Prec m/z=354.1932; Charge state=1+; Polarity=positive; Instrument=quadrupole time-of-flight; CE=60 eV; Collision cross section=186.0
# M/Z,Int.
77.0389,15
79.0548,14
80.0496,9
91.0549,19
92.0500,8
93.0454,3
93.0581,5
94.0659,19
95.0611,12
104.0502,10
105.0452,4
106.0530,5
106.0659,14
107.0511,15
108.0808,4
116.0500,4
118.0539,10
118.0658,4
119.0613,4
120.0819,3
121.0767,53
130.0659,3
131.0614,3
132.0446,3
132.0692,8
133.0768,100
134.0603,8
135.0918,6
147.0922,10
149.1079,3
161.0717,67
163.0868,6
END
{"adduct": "[M+H]+", "formula": "C19H23N5O2", "smiles": "Cc1ccc2oc(NCC3CCC(=O)N(C)C3c3cnn(C)c3)nc2c1"}
